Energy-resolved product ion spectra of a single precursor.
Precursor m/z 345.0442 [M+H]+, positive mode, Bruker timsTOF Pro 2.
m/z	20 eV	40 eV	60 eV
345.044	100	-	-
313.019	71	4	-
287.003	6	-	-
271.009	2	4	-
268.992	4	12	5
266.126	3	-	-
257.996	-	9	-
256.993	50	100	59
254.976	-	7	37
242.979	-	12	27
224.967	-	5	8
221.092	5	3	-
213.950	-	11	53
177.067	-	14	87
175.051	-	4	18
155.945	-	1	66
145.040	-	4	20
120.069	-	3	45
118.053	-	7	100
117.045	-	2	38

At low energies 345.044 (C13H18BrN2O4+) dominates the spectrum; 118.053 (C7H6N2+) does so at high energies.
{"fragments": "313.019 C12H14BrN2O3+, 268.992 C10H10BrN2O2+, 256.993 C9H10BrN2O2+, 254.976 C9H8BrN2O2+, 213.950 C7H5BrNO2+, 177.067 C9H9N2O2+, 175.051 C9H7N2O2+, 155.945 C5H3BrN+", "formula": "C13H17BrN2O4", "smiles": "COCC1CN(c2nccc(C(=O)OC)c2Br)CCO1"}
